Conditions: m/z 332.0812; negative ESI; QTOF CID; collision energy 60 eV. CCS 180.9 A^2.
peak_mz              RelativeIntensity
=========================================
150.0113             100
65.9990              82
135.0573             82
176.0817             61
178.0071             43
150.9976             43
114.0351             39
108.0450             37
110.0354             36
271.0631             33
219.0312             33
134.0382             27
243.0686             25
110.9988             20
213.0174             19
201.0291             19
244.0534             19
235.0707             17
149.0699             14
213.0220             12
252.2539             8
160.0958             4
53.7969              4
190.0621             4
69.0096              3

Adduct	[M-H]-
Neutral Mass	333.0880
Precursor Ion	C16H15ClN3O3-
Fragments	271.0631 C15H12ClN2O-, 178.0071 C9H5ClNO-, 176.0817 C9H10N3O-, 150.0113 C8H5ClN-, 135.0573 C7H7N2O-, 114.0351 C8H4N-, 110.0354 C4H4N3O-, 108.0450 C6H6NO-
Formula	C16H16ClN3O3
Rdbe	10
Groups	carboxylic acid, amide, benzene ring, piperidine, pyrazole, aryl chloride
Smiles	N1(C(=O)c2cc(C(=O)O)[nH]n2)CCCCC1c1ccc(Cl)cc1
Name	3-[2-(4-chlorophenyl)piperidine-1-carbonyl]-1H-pyrazole-5-carboxylic acid
